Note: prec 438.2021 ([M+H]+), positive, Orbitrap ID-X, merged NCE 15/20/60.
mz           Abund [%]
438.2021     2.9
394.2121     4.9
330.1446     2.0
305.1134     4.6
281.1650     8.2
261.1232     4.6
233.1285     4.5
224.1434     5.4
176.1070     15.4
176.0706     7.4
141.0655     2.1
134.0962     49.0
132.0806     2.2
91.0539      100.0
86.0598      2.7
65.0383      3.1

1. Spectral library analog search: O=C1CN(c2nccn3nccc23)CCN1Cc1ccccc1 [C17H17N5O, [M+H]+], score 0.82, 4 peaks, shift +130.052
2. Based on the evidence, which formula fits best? C24H27N3O5
3. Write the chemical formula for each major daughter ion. 176.1070 C11H14NO+, 134.0962 C9H12N+, 91.0539 C7H7+
4. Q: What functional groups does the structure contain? amide, alcohol, carbamate, benzene ring, pyrrolidine
5. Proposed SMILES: O=C(NCC(=O)N1CCc2ccccc2C1)C1CC(O)CN1C(=O)OCc1ccccc1
